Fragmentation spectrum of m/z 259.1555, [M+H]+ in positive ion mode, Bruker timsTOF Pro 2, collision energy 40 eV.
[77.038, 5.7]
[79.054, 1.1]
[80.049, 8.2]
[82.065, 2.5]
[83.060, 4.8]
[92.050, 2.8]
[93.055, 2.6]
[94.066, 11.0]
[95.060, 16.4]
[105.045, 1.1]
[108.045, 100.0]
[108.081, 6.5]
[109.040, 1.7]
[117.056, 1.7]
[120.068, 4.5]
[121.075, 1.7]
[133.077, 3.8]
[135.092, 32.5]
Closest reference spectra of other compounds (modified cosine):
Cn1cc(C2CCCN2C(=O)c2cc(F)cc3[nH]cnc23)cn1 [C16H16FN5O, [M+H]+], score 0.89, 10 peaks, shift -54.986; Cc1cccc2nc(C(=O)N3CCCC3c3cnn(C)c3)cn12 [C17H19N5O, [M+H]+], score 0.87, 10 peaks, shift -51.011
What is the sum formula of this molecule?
C14H18N4O
Please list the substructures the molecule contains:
amide, pyrrolidine, pyrazole
Structure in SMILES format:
Cn1cc(C2CCCN2C(=O)c2cccn2C)cn1
